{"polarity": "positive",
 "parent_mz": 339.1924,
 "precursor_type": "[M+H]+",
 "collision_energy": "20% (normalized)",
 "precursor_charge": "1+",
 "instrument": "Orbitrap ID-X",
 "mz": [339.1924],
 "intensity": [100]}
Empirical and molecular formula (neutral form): C18H22N6O. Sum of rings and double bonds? 11. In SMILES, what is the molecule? Cn1ccc(C(=O)N2CC3CN(c4ccc(C5CC5)nn4)CC3C2)n1.
